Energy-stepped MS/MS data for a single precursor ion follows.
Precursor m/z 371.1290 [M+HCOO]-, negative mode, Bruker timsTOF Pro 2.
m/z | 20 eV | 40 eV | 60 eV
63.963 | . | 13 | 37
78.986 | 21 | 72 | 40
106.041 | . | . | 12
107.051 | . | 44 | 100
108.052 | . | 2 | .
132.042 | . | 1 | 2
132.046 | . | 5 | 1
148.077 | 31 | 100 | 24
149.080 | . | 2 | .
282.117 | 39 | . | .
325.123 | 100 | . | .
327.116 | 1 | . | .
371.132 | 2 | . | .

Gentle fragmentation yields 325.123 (C15H21N2O4S-) as the main ion, while stronger fragmentation makes 107.051 (C7H7O-) the main ion.
1. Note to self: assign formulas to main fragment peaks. 325.123 C15H21N2O4S-, 282.117 C14H20NO3S-, 148.077 C9H10NO-, 107.051 C7H7O-, 106.041 C7H6O-, 78.986 CH3O2S-, 63.963 O2S-
2. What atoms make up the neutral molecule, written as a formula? C15H22N2O4S
3. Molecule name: 3-(2-methanesulfonyl-2-methylpropyl)-1-(5-methyl-2,3-dihydro-1-benzofuran-3-yl)urea
4. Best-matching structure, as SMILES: Cc1ccc2c(c1)C(NC(=O)NCC(C)(C)S(C)(=O)=O)CO2
